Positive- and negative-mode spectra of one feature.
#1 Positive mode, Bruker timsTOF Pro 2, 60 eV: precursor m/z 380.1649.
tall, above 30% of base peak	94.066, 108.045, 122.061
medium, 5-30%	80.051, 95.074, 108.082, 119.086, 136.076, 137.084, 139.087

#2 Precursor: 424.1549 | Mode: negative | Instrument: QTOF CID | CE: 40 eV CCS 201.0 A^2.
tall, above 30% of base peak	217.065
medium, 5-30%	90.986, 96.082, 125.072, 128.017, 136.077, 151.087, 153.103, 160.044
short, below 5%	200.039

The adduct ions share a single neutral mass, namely 379.1576 from 380.1649 as [M+H]+; 379.1567 from 424.1549 as [M+HCOO]-.
formula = C18H25N3O4S
fragments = from the [M+HCOO]- precursor, 217.065 C8H13N2O3S-, 160.044 C6H10NO2S-, 153.103 C8H13N2O-, 151.087 C8H11N2O-, 125.072 C6H9N2O-
smiles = C12(CN(C(=O)NCCc3cccc(C)c3)C1)C(C(=O)NC)CCS2(=O)=O
